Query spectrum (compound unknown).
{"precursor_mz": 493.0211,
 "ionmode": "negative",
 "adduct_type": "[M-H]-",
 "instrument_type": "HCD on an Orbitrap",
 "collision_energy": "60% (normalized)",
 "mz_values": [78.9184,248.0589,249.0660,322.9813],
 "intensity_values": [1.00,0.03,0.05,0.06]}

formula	C24H16BrFN2O4
groups	carboxylic acid; amide; benzene ring; aryl fluoride; aryl bromide
smiles	O=C(O)Cc1ccc2oc(-c3ccc(NC(=O)C=Cc4ccc(Br)cc4)c(F)c3)nc2c1
